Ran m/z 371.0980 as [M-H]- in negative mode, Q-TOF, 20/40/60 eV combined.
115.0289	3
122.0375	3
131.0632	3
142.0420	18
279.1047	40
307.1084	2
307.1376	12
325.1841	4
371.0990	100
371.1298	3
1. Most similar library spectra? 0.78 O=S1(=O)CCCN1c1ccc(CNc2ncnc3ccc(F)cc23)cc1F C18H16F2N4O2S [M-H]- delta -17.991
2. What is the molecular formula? C18H17FN4O2S
3. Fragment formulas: 307.1376 C18H16FN4-; 279.1047 C16H12FN4-; 115.0289 C7H3N2-
4. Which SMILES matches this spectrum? O=S1(=O)CCCN1c1ccc(CNc2ncnc3ccccc23)cc1F
5. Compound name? 2-(2-fluoro-4-{[(quinazolin-4-yl)amino]methyl}phenyl)-1lambda6,2-thiazolidine-1,1-dione
